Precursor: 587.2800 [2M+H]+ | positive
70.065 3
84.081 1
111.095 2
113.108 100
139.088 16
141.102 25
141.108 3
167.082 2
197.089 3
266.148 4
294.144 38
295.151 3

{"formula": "C12H18F3N3O2", "smiles": "CC(CC(F)(F)F)NC(=O)N1CCN(C2CC2)C(=O)C1", "instrument": "Bruker timsTOF Pro 2", "collision_energy": "40 eV", "ccs": "223.9"}
